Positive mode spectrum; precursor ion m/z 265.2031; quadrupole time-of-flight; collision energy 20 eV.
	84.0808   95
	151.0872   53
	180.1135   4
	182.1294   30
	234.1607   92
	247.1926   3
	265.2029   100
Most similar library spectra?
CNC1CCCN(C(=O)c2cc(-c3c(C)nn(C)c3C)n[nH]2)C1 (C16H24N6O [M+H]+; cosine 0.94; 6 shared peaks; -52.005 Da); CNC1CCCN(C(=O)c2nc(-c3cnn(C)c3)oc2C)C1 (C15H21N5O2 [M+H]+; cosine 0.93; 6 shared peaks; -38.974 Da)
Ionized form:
[M+H]+
Which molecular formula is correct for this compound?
C14H24N4O
Assign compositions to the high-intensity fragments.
247.1926 C14H23N4+, 234.1607 C13H20N3O+, 182.1294 C9H16N3O+, 180.1135 C9H14N3O+, 151.0872 C8H11N2O+, 84.0808 C5H10N+
Annotated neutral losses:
H2O (water) to 247.1926; CH5N (methylamine) to 234.1607
SMILES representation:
CNC1CCCN(C(=O)c2cc(C(C)C)n(C)n2)C1
Library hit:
N-methyl-1-[1-methyl-5-(propan-2-yl)-1H-pyrazole-3-carbonyl]piperidin-3-amine
